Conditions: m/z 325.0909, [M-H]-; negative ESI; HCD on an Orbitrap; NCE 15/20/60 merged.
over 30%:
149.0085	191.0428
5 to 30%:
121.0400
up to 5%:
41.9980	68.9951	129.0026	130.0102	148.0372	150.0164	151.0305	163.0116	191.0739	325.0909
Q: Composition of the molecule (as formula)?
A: C14H13F3N4O2
Q: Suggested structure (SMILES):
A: CC(C(=O)NCc1ccncc1)n1nc(C(F)(F)F)ccc1=O
